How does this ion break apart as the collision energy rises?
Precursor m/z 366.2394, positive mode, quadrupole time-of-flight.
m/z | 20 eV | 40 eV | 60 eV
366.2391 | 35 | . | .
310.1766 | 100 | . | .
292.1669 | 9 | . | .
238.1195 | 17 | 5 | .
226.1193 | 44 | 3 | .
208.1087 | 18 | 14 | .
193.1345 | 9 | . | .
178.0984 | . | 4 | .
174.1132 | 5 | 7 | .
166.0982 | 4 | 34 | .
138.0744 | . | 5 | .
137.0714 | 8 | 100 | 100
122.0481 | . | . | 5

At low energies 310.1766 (C15H24N3O4+) dominates the spectrum; 137.0714 (C7H9N2O+) does so at high energies.
ADDUCT: [M+H]+
FRAGMENTS: 310.1766 C15H24N3O4+, 238.1195 C11H16N3O3+, 226.1193 C10H16N3O3+, 208.1087 C10H14N3O2+, 137.0714 C7H9N2O+
FORMULA: C19H31N3O4
SMILES: CC(C)c1cc(C(=O)N(CCC(=O)O)C2CCOCC2)nn1C(C)(C)C
